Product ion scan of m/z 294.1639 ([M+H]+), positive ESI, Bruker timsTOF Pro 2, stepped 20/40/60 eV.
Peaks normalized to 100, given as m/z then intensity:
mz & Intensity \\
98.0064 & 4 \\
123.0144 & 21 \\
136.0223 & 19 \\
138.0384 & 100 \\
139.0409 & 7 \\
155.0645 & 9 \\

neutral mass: 293.1562
precursor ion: C15H24N3OS+
fragments: 138.0384 C7H8NS+; 136.0223 C7H6NS+; 123.0144 C6H5NS+
formula: C15H23N3OS
rdbe: 6
groups: urea, thiazole
smiles: O=C(NC1CCCCCC1)NC(c1nccs1)C1CC1
